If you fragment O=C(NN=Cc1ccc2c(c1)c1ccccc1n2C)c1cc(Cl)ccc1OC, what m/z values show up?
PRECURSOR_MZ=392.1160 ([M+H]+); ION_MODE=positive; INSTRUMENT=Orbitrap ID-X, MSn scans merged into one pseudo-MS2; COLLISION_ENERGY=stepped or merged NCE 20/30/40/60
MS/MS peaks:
169.0050 100
392.1157 66
207.0916 55
125.9865 48
152.0618 42
180.0807 40
63.0228 21
139.0056 20
